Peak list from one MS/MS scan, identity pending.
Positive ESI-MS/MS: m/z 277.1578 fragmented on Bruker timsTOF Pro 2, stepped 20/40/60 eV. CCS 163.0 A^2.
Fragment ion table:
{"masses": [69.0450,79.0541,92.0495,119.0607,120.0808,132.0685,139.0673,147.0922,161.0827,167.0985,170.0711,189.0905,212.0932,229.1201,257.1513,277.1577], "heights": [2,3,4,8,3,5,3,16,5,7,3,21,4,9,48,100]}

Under [M+H]+, neutral M equals 277.1578 - 1.0073 = 276.1505 Da.
Candidates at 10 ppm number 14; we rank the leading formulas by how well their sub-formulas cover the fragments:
C13H17FN6 +2.4 ppm, 82%
C10H18F2N6O -1.8 ppm, 74%
C12H21FN2O4 +7.2 ppm, 47%
C15H20F4 +1.5 ppm, 45%
Fragment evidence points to C13H17FN6; deviation +2.4 ppm, 8 rings plus double bonds.
Fragment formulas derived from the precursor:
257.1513 C13H17N6+, loss of hydrogen fluoride (FH)
229.1201 C11H13N6+, loss of C2H5F
212.0932 C11H10N5+, loss of C2H8FN
189.0905 C8H9N6+, loss of C5H9F
161.0827 C8H9N4+, loss of C5H9FN2
Cleavage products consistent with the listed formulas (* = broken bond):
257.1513 *C1(C)CCCN(c2cc(-n3cccn3)nc(N)n2)C1
229.1201 *CCCN(C*)c1cc(-n2cccn2)nc(N)n1
Our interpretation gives 4-(3-fluoro-3-methylpiperidin-1-yl)-6-(1H-pyrazol-1-yl)pyrimidin-2-amine (C13H17FN6): CC1(F)CCCN(c2cc(-n3cccn3)nc(N)n2)C1
